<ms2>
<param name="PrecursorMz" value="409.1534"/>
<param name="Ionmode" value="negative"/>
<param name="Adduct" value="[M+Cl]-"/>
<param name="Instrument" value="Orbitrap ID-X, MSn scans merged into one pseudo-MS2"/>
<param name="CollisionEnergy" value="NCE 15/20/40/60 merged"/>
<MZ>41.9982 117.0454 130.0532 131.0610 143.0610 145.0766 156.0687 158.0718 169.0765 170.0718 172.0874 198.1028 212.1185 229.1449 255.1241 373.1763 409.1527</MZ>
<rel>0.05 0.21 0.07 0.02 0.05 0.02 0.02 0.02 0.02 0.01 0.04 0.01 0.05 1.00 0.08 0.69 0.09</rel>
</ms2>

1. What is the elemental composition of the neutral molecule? C21H22N6O
2. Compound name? Glasdegib
3. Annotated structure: CN1CCC(NC(=O)Nc2ccc(C#N)cc2)CC1c1nc2ccccc2[nH]1
